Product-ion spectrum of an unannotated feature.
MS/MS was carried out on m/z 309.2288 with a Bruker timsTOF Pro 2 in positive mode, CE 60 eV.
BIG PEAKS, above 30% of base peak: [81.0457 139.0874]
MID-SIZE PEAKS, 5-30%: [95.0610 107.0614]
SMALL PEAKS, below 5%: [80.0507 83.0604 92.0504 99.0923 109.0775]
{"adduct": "[M+H]+", "neutral_mass": "308.2212", "formula": "C16H28N4O2", "smiles": "COCCn1cc(CN2CCCNC(=O)C2CC(C)C)cn1"}
